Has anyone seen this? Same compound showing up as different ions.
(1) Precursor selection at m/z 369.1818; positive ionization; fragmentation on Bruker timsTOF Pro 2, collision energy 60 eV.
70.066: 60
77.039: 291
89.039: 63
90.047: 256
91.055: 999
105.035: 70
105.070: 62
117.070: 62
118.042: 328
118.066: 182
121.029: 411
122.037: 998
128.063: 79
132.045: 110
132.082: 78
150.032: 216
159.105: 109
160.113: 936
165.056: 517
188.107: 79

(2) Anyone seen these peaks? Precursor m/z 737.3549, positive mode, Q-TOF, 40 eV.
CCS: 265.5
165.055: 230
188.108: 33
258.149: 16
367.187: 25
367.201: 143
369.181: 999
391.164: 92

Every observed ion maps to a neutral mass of 368.1745 from 369.1818 as [M+H]+, 368.1738 from 737.3549 as [2M+H]+.
Question: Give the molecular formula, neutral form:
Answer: C21H24N2O4
Question: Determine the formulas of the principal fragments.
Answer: from the [M+H]+ precursor, 165.056 C9H9O3+, 160.113 C11H14N+, 122.037 C7H6O2+, 121.029 C7H5O2+, 91.055 C7H7+
Question: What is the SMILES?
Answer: COc1cccc(C(=O)NCc2ccc(C(=O)N3CCCC3)cc2)c1OC
